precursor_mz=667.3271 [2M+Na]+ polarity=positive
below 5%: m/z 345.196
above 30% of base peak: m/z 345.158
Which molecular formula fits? C20H22N2O2
Identify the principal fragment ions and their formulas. 345.158 C20H22N2NaO2+
Instrument: Bruker timsTOF Pro 2
Energy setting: 40 eV
CCS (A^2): 262.3
